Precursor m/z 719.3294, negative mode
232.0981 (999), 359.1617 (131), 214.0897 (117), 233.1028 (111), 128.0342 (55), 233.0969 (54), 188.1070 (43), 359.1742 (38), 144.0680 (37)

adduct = [2M-H]-
formula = C19H24N2O5
fragments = 359.1617 C19H23N2O5-, 188.1070 C12H14NO-, 128.0342 C5H6NO3-
rdbe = 9
groups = carboxylic acid; amide; lactam; benzene ring; morpholine
smiles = O=C(O)CC1CN(C(=O)C2CC(=O)N(CCc3ccccc3)C2)CCO1
instrument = Bruker timsTOF Pro 2
collision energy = 60 eV
ccs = 260.4
